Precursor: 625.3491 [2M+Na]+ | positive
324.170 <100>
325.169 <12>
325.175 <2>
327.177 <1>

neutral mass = 301.1790
formula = C17H23N3O2
rdbe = 8
instrument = Bruker timsTOF Pro 2
collision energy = stepped 20/40 eV
ccs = 254.9
